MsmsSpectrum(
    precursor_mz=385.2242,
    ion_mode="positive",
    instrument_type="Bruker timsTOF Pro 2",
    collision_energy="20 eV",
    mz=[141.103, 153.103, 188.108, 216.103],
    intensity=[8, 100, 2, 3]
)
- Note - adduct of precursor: [M+H]+
- From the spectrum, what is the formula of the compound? C21H28N4O3
- Fragmentation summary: 153.103 C8H13N2O+, 141.103 C7H13N2O+
- What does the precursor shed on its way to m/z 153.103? C13H16N2O2
- Identify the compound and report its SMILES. CCc1nn(C)c(OC)c1CNC(=O)C1CCCN1C(=O)Cc1ccccc1
